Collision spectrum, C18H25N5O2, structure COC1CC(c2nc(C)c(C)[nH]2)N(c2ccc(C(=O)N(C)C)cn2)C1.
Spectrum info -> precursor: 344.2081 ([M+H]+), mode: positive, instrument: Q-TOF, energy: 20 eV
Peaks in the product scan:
mz 248.140 abund 100 C13H18N3O2+
mz 344.208 abund 96 C18H26N5O2+
mz 147.092 abund 87 C9H11N2+
mz 312.182 abund 35 C17H22N5O+
mz 97.076 abund 26 C5H9N2+
mz 179.117 abund 14 C10H15N2O+
mz 216.114 abund 13 C12H14N3O+
mz 222.123 abund 8 C11H16N3O2+
mz 267.124 abund 5 C15H15N4O+
mz 299.151 abund 3 C16H19N4O2+
mz 222.131 abund 3
